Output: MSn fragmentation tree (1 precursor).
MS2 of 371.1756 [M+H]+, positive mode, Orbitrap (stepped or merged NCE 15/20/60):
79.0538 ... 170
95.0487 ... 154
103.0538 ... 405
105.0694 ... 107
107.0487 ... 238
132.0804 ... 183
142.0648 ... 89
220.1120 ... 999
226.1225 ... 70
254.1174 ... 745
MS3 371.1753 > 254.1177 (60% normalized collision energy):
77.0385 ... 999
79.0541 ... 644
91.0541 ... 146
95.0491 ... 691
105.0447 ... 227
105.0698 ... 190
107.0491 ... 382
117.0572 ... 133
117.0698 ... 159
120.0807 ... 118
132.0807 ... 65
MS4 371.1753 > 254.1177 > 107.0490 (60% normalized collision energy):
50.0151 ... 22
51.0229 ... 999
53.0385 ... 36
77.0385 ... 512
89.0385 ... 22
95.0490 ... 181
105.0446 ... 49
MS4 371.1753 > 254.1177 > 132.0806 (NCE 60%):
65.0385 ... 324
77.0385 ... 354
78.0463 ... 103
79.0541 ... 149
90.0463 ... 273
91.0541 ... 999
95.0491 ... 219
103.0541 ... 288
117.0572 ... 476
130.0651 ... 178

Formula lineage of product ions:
C24H23N2O2+ -(C8H7N)-> C16H16NO2+ -(C9H9NO)-> C7H7O+
C24H23N2O2+ -(C8H7N)-> C16H16NO2+ -(C7H6O2)-> C9H10N+
Formula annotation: C24H22N2O2. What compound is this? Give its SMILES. O=C(COc1ccccc1)NCC(c1ccccc1)c1c[nH]c2ccccc12. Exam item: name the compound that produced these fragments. N-[2-(1H-indol-3-yl)-2-phenylethyl]-2-phenoxyacetamide.
